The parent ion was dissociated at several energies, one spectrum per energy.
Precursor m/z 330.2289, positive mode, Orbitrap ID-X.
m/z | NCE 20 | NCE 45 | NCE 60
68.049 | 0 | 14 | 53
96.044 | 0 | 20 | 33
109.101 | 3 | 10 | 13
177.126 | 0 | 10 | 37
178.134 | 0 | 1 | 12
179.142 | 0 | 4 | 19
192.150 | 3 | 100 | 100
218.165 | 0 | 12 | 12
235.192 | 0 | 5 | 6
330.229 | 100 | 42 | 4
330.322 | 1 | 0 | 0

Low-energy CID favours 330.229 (C18H28N5O+), whereas high-energy CID favours 192.150 (C11H18N3+).
Q: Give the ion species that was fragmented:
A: [M+H]+
Q: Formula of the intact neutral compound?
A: C18H27N5O
Q: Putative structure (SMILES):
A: Cc1nc(N2CCN(Cc3coc(C)n3)CC2)cc(C(C)(C)C)n1
Q: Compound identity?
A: 4-tert-butyl-2-methyl-6-{4-[(2-methyl-1,3-oxazol-4-yl)methyl]piperazin-1-yl}pyrimidine
